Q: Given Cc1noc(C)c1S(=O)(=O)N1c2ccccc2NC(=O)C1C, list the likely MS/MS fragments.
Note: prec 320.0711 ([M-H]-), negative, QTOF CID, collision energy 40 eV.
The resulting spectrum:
high (>30%): [96.046,160.008]
mid (5-30%): [66.000,118.981,159.057]
low (<5%): [79.958]
